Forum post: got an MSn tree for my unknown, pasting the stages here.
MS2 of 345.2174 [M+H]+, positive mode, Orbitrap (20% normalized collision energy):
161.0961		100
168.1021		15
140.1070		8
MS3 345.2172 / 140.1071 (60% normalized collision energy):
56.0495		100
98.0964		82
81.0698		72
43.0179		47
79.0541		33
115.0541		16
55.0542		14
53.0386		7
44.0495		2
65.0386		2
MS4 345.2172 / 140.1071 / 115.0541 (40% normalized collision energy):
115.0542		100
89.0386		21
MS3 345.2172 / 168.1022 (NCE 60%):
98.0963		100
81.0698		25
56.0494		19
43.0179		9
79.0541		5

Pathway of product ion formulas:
C20H29N2O3+, minus C12H15NO2 gives C8H14NO+
C20H29N2O3+, minus C11H15NO gives C9H14NO2+
FORMULA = C20H28N2O3
NAME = 1-acetamido-N-(8-ethyl-3,4-dihydro-2H-1-benzopyran-4-yl)cyclohexane-1-carboxamide
SMILES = C1(NC(=O)C2(NC(C)=O)CCCCC2)CCOc2c(CC)cccc21
